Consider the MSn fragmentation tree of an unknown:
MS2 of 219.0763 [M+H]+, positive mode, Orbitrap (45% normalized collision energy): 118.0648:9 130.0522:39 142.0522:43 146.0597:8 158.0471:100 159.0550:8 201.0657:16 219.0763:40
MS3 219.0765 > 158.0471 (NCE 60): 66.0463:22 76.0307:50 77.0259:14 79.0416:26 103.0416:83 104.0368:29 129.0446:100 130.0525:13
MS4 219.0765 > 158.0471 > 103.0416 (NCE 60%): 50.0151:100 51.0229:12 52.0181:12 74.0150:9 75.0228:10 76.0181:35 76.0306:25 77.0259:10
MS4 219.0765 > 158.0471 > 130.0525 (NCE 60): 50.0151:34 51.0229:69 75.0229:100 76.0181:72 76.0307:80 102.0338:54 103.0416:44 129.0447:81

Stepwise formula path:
C11H11N2O3+ -(C2H5O2)-> C9H6N2O+ -(C2HNO)-> C7H5N+
C11H11N2O3+ -(C2H5O2)-> C9H6N2O+ -(CO)-> C8H6N2+
Write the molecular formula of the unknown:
C11H10N2O3
Give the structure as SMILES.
COc1ccc(-n2ccc(C(=O)O)n2)cc1
Structure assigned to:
1-(4-methoxyphenyl)-1H-pyrazole-3-carboxylic acid
